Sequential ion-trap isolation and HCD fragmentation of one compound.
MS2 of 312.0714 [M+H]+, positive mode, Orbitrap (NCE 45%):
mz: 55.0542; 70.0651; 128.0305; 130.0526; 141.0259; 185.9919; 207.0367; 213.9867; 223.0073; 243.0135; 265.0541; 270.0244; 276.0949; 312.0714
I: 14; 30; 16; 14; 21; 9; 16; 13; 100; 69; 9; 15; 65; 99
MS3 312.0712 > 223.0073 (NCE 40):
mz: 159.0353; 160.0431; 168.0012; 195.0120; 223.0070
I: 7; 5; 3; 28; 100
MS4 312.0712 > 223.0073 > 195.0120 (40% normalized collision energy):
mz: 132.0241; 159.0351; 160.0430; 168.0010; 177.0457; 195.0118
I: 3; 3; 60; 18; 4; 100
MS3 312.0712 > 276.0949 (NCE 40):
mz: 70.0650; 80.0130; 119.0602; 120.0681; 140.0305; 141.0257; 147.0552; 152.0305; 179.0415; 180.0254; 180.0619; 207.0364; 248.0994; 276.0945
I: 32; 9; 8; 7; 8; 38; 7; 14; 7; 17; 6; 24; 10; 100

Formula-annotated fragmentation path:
C14H13ClF2N3O+ -(C4H8FN)-> C10H5ClFN2O+ -(CO)-> C9H5ClFN2+
C14H13ClF2N3O+ -(ClH)-> C14H12F2N3O+
{"formula": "C14H12ClF2N3O", "smiles": "O=c1c(Cl)c(N2CCCC2)cnn1-c1ccc(F)cc1F"}
